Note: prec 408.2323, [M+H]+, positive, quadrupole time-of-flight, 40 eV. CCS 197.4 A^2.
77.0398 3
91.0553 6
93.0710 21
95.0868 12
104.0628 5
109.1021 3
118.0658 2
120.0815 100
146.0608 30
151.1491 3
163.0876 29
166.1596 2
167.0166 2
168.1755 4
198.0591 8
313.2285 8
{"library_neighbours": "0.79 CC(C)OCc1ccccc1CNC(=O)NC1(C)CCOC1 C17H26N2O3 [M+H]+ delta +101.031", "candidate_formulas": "C19H27F2N7O (+1.2 ppm), C21H33N3O3S (+1.9 ppm), C11H31F2N9O3S (+2.8 ppm); 59 CHNOPSFCl formulas within 10 ppm", "formula": "C21H33N3O3S", "precursor_ion": "C21H34N3O3S+", "fragments": "163.0876 C9H11N2O+, 146.0608 C9H8NO+, 120.0815 C8H10N+", "rdbe": "7", "smiles": "CNS(=O)(=O)Cc1ccc(CNC(=O)NC2CCC3(CCCCC3)CC2)cc1"}
